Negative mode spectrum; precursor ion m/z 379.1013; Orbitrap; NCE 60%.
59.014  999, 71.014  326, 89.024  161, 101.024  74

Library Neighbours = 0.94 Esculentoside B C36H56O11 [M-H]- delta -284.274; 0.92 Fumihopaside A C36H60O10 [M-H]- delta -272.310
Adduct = [M+Cl]-
Formula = C12H24O11
Precursor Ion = C12H24ClO11-
Class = Lipids and lipid-like molecules > Fatty Acyls > Fatty acyl glycosides
Np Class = Carbohydrates; Saccharides; Disaccharides
Groups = alcohol, glycoside
Smiles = C(O)C(O)C(O)C(OC1OC(CO)C(O)C(O)C1O)C(O)CO
Reported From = Helianthus annuus
